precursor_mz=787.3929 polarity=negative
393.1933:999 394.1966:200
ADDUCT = [2M-H]-
NEUTRAL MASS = 394.2005
FORMULA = C22H26N4O3
PRECURSOR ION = C44H51N8O6-
INSTRUMENT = Bruker timsTOF Pro 2
COLLISION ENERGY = 40 eV
CCS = 280.6
